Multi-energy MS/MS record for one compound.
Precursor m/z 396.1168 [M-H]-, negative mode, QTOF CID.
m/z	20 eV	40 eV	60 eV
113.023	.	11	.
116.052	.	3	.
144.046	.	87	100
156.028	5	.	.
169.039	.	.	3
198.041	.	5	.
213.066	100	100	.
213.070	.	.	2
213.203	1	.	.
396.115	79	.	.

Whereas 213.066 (C12H9N2O2-) is the most intense fragment under gentle conditions, 144.046 (C9H6NO-) prevails under harsh ones.
Q: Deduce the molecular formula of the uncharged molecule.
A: C21H17F2N3O3
Q: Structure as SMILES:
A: O=C(c1ccc(F)c(F)c1)N1CCN(C(=O)c2cc3ccccc3c(=O)[nH]2)CC1
